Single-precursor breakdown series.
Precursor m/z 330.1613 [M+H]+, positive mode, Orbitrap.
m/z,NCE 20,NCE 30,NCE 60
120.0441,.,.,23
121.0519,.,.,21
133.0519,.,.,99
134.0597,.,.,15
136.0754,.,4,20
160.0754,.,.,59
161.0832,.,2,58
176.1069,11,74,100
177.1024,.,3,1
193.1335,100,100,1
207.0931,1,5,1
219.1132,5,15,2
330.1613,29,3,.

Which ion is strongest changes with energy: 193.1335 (C11H17N2O+) at the low end, 176.1069 (C11H14NO+) at the high end.
Which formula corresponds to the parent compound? C18H20FN3O2. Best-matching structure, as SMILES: COc1ccccc1N1CCC(NC(=O)Nc2cccc(F)c2)C1.
